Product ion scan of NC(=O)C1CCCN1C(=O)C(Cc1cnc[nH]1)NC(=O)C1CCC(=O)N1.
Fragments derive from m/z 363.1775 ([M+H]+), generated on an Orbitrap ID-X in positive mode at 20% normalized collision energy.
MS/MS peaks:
large [>30%] at m/z 115.0864; 249.0979; 363.1766.
medium [5-30%] at m/z 221.1031; 237.1020.
small [<5%] at m/z 70.0650; 194.0961; 346.1502.
